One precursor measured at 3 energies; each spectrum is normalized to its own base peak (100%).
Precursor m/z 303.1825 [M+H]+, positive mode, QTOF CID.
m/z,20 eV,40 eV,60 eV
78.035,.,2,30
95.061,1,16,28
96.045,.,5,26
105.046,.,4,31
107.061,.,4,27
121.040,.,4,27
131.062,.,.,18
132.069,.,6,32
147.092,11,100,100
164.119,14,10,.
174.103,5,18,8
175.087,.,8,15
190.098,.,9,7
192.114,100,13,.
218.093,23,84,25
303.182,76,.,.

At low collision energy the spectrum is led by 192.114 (C10H14N3O+); at high energy, 147.092 (C9H11N2+) takes over.
Neutral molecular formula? C16H22N4O2
Canonical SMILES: O=C(NCCC1CC1)NC1CCCN(c2cccnc2)C1=O
Known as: 3-(2-cyclopropylethyl)-1-[2-oxo-1-(pyridin-3-yl)piperidin-3-yl]urea
